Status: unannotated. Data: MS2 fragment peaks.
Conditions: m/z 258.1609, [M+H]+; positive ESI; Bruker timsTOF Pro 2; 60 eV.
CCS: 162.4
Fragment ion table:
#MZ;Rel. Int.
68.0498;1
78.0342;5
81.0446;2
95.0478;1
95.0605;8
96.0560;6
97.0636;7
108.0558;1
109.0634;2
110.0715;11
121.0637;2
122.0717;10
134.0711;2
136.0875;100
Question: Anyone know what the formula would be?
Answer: C15H19N3O
Question: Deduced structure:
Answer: CCc1ccccc1OCc1nnc2n1CCCC2
Question: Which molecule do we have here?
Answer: 3-[(2-ethylphenoxy)methyl]-5H,6H,7H,8H-[1,2,4]triazolo[4,3-a]pyridine
